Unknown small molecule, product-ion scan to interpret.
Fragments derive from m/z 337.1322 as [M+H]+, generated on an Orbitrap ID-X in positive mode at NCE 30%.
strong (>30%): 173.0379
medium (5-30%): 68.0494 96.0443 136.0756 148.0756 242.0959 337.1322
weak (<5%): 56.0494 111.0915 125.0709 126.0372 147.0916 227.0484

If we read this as [M+H]+, the neutral should be 337.1322 - 1.0073 = 336.1249 Da.
Formula: C15H20N4O3S, -2.0 ppm, RDBE 8 (one of 31 candidates at 5 ppm).
Proposed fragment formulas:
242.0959 C10H16N3O2S+, loss of C5H5NO
173.0379 C6H9N2O2S+, loss of C9H12N2O
148.0756 C9H10NO+, loss of C6H11N3O2S
136.0756 C8H10NO+, loss of C7H11N3O2S
96.0443 C5H6NO+, loss of C10H15N3O2S
68.0494 C4H6N+, loss of C11H15N3O3S
Structural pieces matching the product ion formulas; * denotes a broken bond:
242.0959 *C1CCN(S(=O)(=O)c2c(C)nn(C)c2C)C1
173.0379 *S(=O)(=O)c1c(C)nn(C)c1C
148.0756 *CCC(C*)Oc1ccccn1
96.0443 *Oc1ccccn1
Best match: Cc1nn(C)c(C)c1S(=O)(=O)N1CCC(Oc2ccccn2)C1 [C15H20N4O3S]
